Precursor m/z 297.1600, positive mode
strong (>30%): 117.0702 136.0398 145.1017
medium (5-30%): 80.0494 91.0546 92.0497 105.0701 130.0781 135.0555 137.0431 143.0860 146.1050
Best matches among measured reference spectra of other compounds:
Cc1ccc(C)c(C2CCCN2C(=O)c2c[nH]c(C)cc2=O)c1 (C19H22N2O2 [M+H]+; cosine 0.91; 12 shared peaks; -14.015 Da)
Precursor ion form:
[M+H]+
Determine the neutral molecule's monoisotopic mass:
296.1525
Formula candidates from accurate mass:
C18H20N2O2 (+0.8 ppm), C8H18F2N8O2 (+2.2 ppm), C17H25ClO2 (-5.3 ppm), C12H25ClN2O4 (+8.2 ppm); 25 CHNOPSFCl formulas within 10 ppm
Which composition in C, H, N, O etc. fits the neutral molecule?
C18H20N2O2
Diagnostic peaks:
91.0546 = benzyl/tropylium
Which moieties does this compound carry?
amide; benzene ring; pyridine
Compound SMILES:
CCC1c2ccccc2CCN1C(=O)c1c[nH]c(C)cc1=O
Which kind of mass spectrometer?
Bruker timsTOF Pro 2
Energy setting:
40 eV
CCS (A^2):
172.1
